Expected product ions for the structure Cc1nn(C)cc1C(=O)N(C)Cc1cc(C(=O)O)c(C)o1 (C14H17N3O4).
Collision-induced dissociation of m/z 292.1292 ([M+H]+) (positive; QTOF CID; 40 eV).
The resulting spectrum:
| m/z | rel. int. | ion |
|---|---|---|
| 79.019 | 9 | C5H3O+ |
| 82.029 | 5 |  |
| 93.034 | 7 | C6H5O+ |
| 96.069 | 3 | C5H8N2+ |
| 97.076 | 6 | C5H9N2+ |
| 121.029 | 95 | C7H5O2+ |
| 123.056 | 85 | C6H7N2O+ |
| 139.039 | 100 | C7H7O3+ |
| 154.098 | 4 | C7H12N3O+ |
Collision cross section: 169.0
